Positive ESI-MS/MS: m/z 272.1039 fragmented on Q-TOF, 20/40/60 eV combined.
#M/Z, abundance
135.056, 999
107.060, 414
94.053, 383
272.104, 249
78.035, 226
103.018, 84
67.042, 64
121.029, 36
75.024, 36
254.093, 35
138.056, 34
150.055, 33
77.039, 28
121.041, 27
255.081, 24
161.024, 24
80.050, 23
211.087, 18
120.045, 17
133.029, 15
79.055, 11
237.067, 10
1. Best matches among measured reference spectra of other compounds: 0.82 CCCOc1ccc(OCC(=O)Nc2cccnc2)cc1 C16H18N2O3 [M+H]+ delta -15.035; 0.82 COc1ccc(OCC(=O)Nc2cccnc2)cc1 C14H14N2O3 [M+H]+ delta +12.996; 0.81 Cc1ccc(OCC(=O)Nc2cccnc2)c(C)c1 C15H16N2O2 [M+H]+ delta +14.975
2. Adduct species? [M+H]+
3. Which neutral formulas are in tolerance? C6H15ClFN7O2 (+2.4 ppm), C11H20ClF2NS (-2.5 ppm), C12H18NO4P (-2.7 ppm), C14H13N3O3 (+3.4 ppm), C8H14N7O2P (+7.2 ppm); 26 CHNOPSFCl formulas within 10 ppm
4. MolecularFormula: C14H13N3O3
5. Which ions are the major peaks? 135.056 C7H7N2O+, 107.060 C6H7N2+, 94.053 C5H6N2+
6. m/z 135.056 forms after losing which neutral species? C7H7NO2
7. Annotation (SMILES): NC(=O)c1ccc(OCC(=O)Nc2ccccn2)cc1
